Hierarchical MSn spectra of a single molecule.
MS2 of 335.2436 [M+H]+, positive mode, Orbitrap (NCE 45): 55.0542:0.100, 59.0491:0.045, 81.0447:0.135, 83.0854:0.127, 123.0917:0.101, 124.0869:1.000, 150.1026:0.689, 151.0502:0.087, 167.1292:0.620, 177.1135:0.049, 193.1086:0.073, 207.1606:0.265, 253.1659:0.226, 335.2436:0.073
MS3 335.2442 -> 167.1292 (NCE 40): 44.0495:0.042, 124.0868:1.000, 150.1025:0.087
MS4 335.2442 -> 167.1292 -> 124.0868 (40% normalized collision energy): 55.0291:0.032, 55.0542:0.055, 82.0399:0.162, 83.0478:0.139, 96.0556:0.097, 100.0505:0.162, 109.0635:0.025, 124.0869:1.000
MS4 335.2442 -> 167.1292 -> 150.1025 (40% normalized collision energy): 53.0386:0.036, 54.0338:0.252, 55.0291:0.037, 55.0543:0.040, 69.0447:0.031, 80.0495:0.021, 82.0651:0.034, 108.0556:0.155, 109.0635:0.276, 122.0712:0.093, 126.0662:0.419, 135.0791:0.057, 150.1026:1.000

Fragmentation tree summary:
C18H31N4O2+ -(C10H16O2)-> C8H15N4+ -(C2H5N)-> C6H10N3+
C18H31N4O2+ -(C10H16O2)-> C8H15N4+ -(H3N)-> C8H12N3+
Formula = C18H30N4O2
Smiles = C(C)C(OC1CCCCC1)C(=O)NC(C)c1nnc2n1CCCC2
